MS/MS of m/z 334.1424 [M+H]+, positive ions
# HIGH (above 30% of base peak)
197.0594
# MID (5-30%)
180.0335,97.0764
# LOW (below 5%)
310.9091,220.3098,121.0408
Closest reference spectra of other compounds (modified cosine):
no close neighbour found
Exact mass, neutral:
333.1356
Chemical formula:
C16H20ClN5O
Structure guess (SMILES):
CC1CC=CCC1NC(=O)NCCc1cnc2c(Cl)cnn2c1
Which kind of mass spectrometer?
Bruker timsTOF Pro 2
CE:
stepped 20/40/60 eV
CCS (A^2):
193.2
